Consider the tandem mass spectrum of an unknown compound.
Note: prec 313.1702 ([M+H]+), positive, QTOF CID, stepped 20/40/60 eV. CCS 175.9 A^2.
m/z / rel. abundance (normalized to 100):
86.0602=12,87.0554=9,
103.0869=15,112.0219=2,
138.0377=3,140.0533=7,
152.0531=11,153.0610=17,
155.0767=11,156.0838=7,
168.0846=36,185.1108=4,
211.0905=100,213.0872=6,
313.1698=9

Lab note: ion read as [M+H]+, so M = 313.1702 - 1.0073 = 312.1629 Da.
Formula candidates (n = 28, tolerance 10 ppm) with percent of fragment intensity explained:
C14H24N4O2S +3.0 ppm, 95%
C13H26ClFN2O3 +4.2 ppm, 57%
C12H26FN2O4P +4.8 ppm, 58%
C11H20N8O3 -9.3 ppm, 48%
C19H24N2S -9.9 ppm, 38%
The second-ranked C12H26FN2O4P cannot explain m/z 168.0846, whereas C14H24N4O2S assigns it as C9H14NS+.
Best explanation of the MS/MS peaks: C14H24N4O2S (+3.0 ppm, RDBE 5).
Annotated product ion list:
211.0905 C10H15N2OS+, loss of C4H10N2O
168.0846 C9H14NS+, loss of C5H11N3O2
155.0767 C8H13NS+, loss of C6H12N3O2
153.0610 C8H11NS+, loss of C6H14N3O2
152.0531 C8H10NS+, loss of C6H15N3O2
103.0869 C4H11N2O+, loss of C10H14N2OS
86.0602 C4H8NO+, loss of C10H17N3OS
Product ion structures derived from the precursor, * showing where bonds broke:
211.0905 *C(=O)NCCc1nc(C(C)(C)C)cs1
168.0846 *CCc1nc(C(C)(C)C)cs1
155.0767 *Cc1nc(C(C)(C)C)cs1
153.0610 *Cc1nc(C(C)(C)C)cs1
Correct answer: CC(=O)NCCNC(=O)NCCc1nc(C(C)(C)C)cs1 with formula C14H24N4O2S
